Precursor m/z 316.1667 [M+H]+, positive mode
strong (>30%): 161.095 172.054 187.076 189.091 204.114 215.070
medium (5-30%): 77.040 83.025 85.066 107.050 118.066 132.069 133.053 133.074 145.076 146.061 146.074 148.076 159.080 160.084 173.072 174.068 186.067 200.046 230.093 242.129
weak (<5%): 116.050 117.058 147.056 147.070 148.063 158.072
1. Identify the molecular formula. C17H21N3O3
2. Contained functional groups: amide; methoxy; benzene ring; pyrazole
3. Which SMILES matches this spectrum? COc1cccc(-c2cc(NC(=O)C3OCCC3C)n(C)n2)c1
4. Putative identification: N-[3-(3-methoxyphenyl)-1-methyl-1H-pyrazol-5-yl]-3-methyloxolane-2-carboxamide
5. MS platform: Bruker timsTOF Pro 2
6. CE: 60 eV
